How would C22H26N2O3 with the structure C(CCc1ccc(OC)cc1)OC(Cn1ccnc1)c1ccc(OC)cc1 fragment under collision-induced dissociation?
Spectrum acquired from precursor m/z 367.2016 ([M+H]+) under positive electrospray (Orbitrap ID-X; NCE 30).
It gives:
strong (>30%): 121.0646 [C8H9O+] 149.0961 [C10H13O+]
medium (5-30%): 69.0445 [C3H5N2+] 135.0803 [C9H11O+] 367.2028 [C22H27N2O3+]
weak (<5%): 165.0914 [C10H13O2+]
